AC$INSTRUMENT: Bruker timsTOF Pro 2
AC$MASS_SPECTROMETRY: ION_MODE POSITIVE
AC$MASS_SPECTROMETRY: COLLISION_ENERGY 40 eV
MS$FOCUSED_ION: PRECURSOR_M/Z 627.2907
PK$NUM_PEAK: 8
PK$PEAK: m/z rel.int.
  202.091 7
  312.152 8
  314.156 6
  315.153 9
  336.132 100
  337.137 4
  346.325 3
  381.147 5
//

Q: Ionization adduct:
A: [2M+H]+
Q: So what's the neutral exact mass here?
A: 313.1426
Q: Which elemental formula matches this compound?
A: C17H19N3O3
